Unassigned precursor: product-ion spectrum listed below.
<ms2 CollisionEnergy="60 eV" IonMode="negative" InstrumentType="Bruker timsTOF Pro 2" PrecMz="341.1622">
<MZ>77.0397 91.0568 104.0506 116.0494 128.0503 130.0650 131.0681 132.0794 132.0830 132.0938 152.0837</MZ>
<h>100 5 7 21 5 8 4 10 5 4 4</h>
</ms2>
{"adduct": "[M-H]-", "neutral_mass": "342.1692", "fragments": "130.0650 C9H8N-; 116.0494 C8H6N-; 104.0506 C7H6N-; 91.0568 C7H7-; 77.0397 C6H5-", "formula": "C18H22N4O3", "rdbe": "10", "groups": "amide; lactam; benzene ring; morpholine; pyrazole", "smiles": "Cn1cc(CCNC(=O)C2COCC(=O)N2Cc2ccccc2)cn1"}
